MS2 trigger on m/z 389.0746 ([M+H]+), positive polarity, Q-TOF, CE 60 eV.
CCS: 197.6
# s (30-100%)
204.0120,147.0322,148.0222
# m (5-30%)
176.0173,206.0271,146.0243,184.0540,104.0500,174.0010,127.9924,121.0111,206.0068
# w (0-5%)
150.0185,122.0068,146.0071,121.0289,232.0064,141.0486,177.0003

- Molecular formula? C17H16N4O3S2
- Substructure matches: amide, benzene ring, thiazole
- Compound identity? 2-(1,3-dioxaindan-5-yl)-N-(5-tert-butyl-1,3,4-thiadiazol-2-yl)-1,3-thiazole-5-carboxamide
- Structure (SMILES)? CC(C)(C)c1nnc(NC(=O)c2cnc(-c3ccc4c(c3)OCO4)s2)s1
